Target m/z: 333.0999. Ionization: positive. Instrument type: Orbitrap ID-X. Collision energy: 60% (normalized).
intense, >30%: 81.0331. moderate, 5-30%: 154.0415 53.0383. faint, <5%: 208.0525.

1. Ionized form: [M+H]+
2. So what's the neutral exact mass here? 332.0928
3. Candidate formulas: C17H17ClN2O3 (-0.4 ppm), C13H21ClF3O2P (+1.9 ppm), C11H20F3N2O2PS (-2.7 ppm), C18H12F4N2 (-3.1 ppm); 36 CHNOPSFCl formulas within 5 ppm
4. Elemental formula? C17H17ClN2O3
5. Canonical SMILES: Cc1ccc(N2CC(C(=O)NCc3ccco3)CC2=O)cc1Cl
6. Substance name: 1-(3-chloro-4-methylphenyl)-N-(furan-2-ylmethyl)-5-oxopyrrolidine-3-carboxamide
